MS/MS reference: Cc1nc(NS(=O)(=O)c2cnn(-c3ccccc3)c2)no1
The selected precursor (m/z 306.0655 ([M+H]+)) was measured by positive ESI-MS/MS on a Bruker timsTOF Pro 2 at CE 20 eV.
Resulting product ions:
x:104.050 y:13, x:115.055 y:2, x:131.061 y:12, x:143.061 y:11 id:C9H7N2+, x:144.068 y:13 id:C9H8N2+, x:145.076 y:13 id:C9H9N2+, x:158.072 y:23, x:159.055 y:3, x:172.087 y:11, x:173.083 y:35, x:183.067 y:8, x:192.035 y:8, x:198.078 y:4, x:199.086 y:2, x:200.094 y:83, x:207.023 y:46 id:C9H7N2O2S+, x:209.019 y:2, x:240.089 y:5, x:306.066 y:100 id:C12H12N5O3S+
Collision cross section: 170.5
